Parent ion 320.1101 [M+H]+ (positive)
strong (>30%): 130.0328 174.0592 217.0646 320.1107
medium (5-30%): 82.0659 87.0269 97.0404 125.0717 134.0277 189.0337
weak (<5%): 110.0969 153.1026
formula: C12H21N3O3S2
rdbe: 4
smiles: O=C(N1CCSCC1)N1CCC(N2CCCS2(=O)=O)C1
instrument: Bruker timsTOF Pro 2
collision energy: 20/40/60 eV combined
ccs: 164.7
